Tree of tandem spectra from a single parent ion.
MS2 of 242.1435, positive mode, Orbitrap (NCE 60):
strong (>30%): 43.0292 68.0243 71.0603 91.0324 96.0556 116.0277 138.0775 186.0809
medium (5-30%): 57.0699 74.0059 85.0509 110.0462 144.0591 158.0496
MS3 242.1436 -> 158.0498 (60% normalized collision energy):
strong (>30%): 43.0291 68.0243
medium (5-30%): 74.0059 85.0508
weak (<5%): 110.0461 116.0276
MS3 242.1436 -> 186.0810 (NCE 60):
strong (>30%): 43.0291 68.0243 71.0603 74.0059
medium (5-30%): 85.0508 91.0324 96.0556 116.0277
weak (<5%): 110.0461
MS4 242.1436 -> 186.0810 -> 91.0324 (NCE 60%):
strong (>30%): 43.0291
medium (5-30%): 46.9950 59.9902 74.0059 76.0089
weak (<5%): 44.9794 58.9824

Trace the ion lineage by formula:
C10H20N5S+ -(C6H12)-> C4H8N5S+
C10H20N5S+ -(C4H8)-> C6H12N5S+
1. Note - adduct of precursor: [M+H]+
2. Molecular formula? C10H19N5S
3. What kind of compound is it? Organoheterocyclic compounds > Triazines > 1,3,5-triazines
4. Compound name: Terbutryn
5. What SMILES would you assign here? CCNc1nc(NC(C)(C)C)nc(SC)n1
